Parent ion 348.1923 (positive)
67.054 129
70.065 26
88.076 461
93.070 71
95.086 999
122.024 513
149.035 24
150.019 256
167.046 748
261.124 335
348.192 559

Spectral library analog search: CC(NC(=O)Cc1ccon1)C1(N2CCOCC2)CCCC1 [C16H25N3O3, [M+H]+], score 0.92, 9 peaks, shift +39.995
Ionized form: [M+H]+
What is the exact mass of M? 347.1845
Possible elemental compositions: C18H25N3O4 (+1.5 ppm), C15H26FN3O5 (-1.8 ppm), C19H21N7 (-2.4 ppm), C16H30NO5P (-3.3 ppm), C9H24F3N9S (+6.6 ppm); 35 CHNOPSFCl formulas within 10 ppm
Which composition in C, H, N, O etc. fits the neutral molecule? C18H25N3O4
Top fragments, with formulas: 261.124 C14H17N2O3+; 167.046 C7H7N2O3+; 150.019 C7H4NO3+; 122.024 C6H4NO2+; 95.086 C7H11+; 93.070 C7H9+; 88.076 C4H10NO+; 67.054 C5H7+
Assigned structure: CC(NC(=O)c1ccc(C(=O)O)cn1)C1(N2CCOCC2)CCCC1
Instrument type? Bruker timsTOF Pro 2
Collision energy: stepped 20/40/60 eV
Collision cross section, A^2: 183.6
